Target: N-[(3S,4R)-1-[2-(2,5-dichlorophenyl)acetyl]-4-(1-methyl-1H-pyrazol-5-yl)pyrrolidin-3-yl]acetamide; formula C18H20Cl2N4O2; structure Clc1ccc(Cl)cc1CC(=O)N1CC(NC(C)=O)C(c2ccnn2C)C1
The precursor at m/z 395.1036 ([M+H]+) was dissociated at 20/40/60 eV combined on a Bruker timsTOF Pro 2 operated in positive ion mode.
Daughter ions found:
94.066/5, 95.061/3, 106.066/4, 107.061/4, 109.077/28, 121.077/14, 122.084/12, 123.000/6, 123.092/8, 133.077/21, 138.103/6, 150.103/76, 158.977/97, 180.114/12, 192.114/12, 209.141/51, 336.068/18, 353.094/7, 395.105/100
CCS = 191.2
